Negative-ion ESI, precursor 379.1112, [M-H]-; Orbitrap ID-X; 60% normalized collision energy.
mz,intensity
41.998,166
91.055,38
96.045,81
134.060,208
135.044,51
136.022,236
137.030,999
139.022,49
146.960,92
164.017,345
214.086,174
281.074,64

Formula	C21H20N2O3S
Smiles	C1Cc2sc(NC(=O)c3ccccc3C)c(C(=O)NCc3ccco3)c2C1
